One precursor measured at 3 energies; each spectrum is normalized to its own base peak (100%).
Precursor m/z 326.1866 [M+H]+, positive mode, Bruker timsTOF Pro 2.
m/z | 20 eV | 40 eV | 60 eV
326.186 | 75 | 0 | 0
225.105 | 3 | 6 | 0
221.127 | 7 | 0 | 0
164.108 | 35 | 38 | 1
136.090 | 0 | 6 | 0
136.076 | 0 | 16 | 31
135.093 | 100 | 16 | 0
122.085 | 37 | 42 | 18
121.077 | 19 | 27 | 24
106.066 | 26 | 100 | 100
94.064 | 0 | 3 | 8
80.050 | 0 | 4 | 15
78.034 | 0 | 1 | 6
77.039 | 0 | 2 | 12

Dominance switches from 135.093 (C8H11N2+) to 106.066 (C7H8N+) across the collision energy range.
Q: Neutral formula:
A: C19H23N3O2
Q: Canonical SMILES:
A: COc1ccc2c(c1)CCCN2C(=O)CNC(C)c1ccncc1
